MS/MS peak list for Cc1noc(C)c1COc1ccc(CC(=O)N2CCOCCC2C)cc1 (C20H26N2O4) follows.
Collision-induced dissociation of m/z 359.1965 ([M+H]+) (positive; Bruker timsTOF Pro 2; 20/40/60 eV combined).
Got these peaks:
(68.0509, 48), (107.0501, 142), (110.0610, 470), (116.1080, 907), (216.1027, 55), (250.1445, 33), (287.1395, 60), (305.1503, 23), (359.1969, 999)
CCS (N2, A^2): 193.6
